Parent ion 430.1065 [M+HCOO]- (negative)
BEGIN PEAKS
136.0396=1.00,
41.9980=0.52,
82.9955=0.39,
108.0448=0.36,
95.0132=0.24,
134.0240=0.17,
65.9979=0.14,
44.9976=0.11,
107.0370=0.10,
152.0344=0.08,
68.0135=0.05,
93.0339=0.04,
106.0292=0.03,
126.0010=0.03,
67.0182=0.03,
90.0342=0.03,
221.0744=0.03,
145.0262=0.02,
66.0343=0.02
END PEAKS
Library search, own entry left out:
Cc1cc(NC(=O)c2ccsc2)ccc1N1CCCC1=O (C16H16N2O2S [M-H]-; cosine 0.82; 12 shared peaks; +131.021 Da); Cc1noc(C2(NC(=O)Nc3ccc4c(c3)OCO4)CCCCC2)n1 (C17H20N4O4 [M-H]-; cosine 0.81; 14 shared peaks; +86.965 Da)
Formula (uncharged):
C19H19N3O4S
Product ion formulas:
136.0396 C7H6NO2-; 82.9955 C4H3S-; 41.9980 CNO-
Which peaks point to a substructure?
41.9980 = cyanate
Connectivity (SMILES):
O=C(NC1CC2CC1N(C(=O)Nc1ccc3c(c1)OCO3)C2)c1cccs1
Which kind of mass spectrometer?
Orbitrap ID-X
Collision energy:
NCE 60%
